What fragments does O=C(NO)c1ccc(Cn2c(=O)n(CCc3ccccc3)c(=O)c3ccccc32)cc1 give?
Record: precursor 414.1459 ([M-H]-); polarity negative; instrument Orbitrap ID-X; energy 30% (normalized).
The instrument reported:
**high (30-100%)** 265.0971
**mid (5-30%)** 148.0399, 161.0351
